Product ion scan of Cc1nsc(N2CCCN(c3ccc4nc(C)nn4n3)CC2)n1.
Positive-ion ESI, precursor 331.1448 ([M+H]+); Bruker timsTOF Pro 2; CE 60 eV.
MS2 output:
80.049 11,
93.045 11,
113.017 15,
128.028 14,
134.059 15,
135.067 83,
160.062 20,
162.078 100,
176.093 15,
188.093 16,
190.110 12,
258.146 15
Ion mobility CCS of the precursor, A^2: 169.8
